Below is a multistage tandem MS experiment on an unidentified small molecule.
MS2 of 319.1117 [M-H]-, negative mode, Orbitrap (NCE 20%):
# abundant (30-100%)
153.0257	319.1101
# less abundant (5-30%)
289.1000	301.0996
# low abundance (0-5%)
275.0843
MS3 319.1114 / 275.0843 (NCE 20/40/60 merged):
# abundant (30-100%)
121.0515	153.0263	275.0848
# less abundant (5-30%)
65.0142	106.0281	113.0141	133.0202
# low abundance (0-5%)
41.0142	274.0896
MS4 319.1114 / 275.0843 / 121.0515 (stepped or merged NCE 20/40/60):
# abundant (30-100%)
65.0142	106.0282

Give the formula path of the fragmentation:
C14H13F2N6O-, minus C2H4O gives C12H9F2N6-
Give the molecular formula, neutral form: C14H14F2N6O. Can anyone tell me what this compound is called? 2-((6-((3,4-difluorophenyl)amino)-1-methyl-1H-pyrazolo[3,4-d]pyrimidin-4-yl)amino)ethanol. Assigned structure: Cn1ncc2c(NCCO)nc(Nc3ccc(F)c(F)c3)nc21.
